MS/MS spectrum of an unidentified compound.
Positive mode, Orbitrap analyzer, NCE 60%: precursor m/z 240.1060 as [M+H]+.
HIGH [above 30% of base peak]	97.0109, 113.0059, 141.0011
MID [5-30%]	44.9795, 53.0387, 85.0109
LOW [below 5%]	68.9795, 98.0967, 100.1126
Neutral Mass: 239.0980
Precursor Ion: C12H18NO2S+
Formula: C12H17NO2S
Smiles: CC1CCCN(Cc2ccc(C(=O)O)s2)C1
